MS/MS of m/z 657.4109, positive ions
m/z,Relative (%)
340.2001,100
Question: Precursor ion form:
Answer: [2M+Na]+
Question: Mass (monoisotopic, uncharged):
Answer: 317.2103
Question: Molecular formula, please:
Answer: C18H27N3O2
Question: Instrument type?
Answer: Bruker timsTOF Pro 2
Question: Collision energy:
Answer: 40 eV
Question: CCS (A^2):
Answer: 269.3
